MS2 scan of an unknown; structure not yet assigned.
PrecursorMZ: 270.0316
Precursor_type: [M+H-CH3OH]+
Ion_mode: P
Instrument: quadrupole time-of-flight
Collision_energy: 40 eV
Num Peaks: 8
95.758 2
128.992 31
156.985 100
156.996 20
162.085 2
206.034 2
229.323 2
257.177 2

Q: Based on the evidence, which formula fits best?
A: C13H13ClFNO4
Q: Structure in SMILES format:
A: COC(=O)C1(NC(=O)c2cccc(Cl)c2F)CC(O)C1
